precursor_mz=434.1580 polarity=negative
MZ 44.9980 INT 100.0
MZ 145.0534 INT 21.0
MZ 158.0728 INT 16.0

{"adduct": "[M+HCOO]-", "formula": "C20H19N7O2", "smiles": "COc1ccc(-n2nnc(C(=O)NCc3ccnc(-n4ccnc4)c3)c2C)cc1", "instrument": "Orbitrap ID-X", "collision_energy": "NCE 60"}
